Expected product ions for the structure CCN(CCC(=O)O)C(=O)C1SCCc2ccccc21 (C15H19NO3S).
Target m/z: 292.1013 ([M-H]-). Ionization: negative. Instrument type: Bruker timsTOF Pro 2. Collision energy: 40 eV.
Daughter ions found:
176.0303:4 <C10H8OS->|149.0425:100 <C9H9S->|116.0715:99 <C5H10NO2->|115.0551:17 <C9H7->
Ion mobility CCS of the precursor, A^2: 241.6
